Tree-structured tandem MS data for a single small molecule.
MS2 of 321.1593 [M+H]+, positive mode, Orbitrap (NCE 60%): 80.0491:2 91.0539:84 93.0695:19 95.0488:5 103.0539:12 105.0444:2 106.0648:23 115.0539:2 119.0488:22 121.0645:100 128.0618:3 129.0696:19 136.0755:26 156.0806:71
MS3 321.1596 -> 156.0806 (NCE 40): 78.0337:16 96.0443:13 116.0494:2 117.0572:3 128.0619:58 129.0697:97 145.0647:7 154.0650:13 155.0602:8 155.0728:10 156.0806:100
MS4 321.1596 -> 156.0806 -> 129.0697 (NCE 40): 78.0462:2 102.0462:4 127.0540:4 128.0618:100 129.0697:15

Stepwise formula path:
C20H21N2O2+ -(C9H11NO2)-> C11H10N+ -(CHN)-> C10H9+
- Which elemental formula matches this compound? C20H20N2O2
- Identify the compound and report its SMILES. O=C(NCCc1ccc(O)cc1)C(c1ccccc1)n1cccc1
